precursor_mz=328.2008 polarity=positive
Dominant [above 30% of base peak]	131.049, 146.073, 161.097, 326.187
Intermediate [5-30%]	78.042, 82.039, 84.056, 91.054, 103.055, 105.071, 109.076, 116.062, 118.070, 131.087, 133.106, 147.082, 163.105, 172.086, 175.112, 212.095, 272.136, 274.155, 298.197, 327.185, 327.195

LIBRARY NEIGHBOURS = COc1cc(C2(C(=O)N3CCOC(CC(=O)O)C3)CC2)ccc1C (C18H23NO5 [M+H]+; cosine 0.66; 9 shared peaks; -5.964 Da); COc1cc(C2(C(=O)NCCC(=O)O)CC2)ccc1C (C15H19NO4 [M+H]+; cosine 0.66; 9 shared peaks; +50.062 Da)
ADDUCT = [M+H]+
CANDIDATE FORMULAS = C19H25N3O2 (-3.5 ppm), C11H26FN5O5 (+5.3 ppm), C12H27F2N5OS (+9.4 ppm); 25 CHNOPSFCl formulas within 10 ppm
FORMULA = C19H25N3O2
RDBE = 9
GROUPS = amide; lactam; pyridine; piperidine
NAME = 1-cyclopropyl-6-[2-(6-methylpyridin-3-yl)acetyl]-decahydro-1,6-naphthyridin-2-one
SMILES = Cc1ccc(CC(=O)N2CCC3C(CCC(=O)N3C3CC3)C2)cn1
INSTRUMENT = Bruker timsTOF Pro 2
COLLISION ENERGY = 20/40/60 eV combined
